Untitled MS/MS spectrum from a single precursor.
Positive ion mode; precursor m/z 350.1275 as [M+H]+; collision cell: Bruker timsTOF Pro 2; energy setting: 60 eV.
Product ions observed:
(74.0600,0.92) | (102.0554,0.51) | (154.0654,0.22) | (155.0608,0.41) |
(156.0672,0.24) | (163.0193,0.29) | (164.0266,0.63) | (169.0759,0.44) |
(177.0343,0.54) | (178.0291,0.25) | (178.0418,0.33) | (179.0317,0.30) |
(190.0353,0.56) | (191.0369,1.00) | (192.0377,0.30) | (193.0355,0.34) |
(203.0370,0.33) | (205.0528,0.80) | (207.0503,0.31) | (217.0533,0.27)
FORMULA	C17H20ClN3O3
SMILES	CN(CC(=O)O)CC1CN(c2ccnc3c(Cl)cccc23)CCO1
